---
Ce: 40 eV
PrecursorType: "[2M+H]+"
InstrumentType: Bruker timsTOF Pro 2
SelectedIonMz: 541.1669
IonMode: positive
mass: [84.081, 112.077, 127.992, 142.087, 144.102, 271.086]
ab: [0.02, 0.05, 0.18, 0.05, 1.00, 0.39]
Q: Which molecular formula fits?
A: C10H14N4O3S
Q: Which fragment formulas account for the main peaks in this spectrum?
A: 144.102 C7H14NO2+; 127.992 C3H2N3OS+; 112.077 C6H10NO+
Q: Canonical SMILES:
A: C1N(C(=O)Nc2nncs2)CCC1(C)C(=O)OC
